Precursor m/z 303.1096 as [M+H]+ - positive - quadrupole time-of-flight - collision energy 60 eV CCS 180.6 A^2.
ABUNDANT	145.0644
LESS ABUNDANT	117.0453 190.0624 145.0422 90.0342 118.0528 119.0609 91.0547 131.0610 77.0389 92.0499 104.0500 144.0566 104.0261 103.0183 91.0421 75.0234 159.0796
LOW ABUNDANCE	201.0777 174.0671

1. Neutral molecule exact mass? 302.1015
2. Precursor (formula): C14H15N4O4+
3. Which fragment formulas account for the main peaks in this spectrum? 144.0566 C8H6N3+, 104.0500 C7H6N+, 92.0499 C6H6N+, 90.0342 C6H4N+, 77.0389 C6H5+
4. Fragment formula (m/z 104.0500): C7H6N+
5. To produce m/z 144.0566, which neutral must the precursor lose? C6H9NO4
6. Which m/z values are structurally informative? 77.0389 = phenyl
7. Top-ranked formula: C14H14N4O4
8. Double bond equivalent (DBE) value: 10
9. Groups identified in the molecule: carboxylic acid; amide; benzene ring; morpholine
10. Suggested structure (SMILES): O=C(O)C1COCCN1C(=O)c1ccc(-n2cncn2)cc1
